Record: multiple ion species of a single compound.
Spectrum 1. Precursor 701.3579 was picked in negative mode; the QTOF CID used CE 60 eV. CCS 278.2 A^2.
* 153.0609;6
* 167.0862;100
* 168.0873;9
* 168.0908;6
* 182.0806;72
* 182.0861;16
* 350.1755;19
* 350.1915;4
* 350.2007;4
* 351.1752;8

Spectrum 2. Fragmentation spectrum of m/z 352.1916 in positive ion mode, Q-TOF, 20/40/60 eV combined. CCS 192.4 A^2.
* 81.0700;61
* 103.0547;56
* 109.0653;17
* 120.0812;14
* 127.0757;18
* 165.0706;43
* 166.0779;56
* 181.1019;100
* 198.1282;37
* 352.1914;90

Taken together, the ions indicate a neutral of 351.1826 from 701.3579 as [2M-H]-; 351.1843 from 352.1916 as [M+H]+.
1. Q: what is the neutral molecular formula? C22H25NO3
2. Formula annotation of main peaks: from the [2M-H]- precursor, 350.1755 C22H24NO3-, 182.0806 C9H12NO3-, 167.0862 C13H11-
3. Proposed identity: 4-[(2,2-diphenylethyl)carbamoyl]cyclohexane-1-carboxylic acid
4. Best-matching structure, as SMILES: O=C(O)C1CCC(C(=O)NCC(c2ccccc2)c2ccccc2)CC1
